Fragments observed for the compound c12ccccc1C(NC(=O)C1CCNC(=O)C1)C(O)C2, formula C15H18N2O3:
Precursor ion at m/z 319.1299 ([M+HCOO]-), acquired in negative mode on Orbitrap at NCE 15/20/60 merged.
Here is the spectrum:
abundant: 273.125 | less abundant: 41.998; 44.998; 141.066 | low abundance: 126.056; 130.066; 255.114
